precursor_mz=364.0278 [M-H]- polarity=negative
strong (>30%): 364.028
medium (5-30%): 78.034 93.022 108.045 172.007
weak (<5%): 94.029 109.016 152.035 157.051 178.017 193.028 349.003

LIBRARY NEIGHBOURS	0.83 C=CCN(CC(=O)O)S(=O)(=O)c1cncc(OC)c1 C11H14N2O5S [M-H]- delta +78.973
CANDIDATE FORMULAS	C14H18Cl2NO4P (+0.1 ppm), C14H12ClN5O3S (+0.4 ppm), C10H17ClFNO8S (+0.9 ppm), C10H10F6N3O3P (-3.6 ppm), C11H19Cl2F2N3S2 (-4.0 ppm); 69 CHNOPSFCl formulas within 5 ppm
FORMULA	C14H12ClN5O3S
RDBE	11
GROUPS	methoxy; sulfonamide; pyridine; pyrazole; aryl chloride
SMILES	COc1cncc(S(=O)(=O)Nc2ccn(-c3ncccc3Cl)n2)c1
INSTRUMENT	Orbitrap ID-X
COLLISION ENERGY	stepped or merged NCE 20/45/60
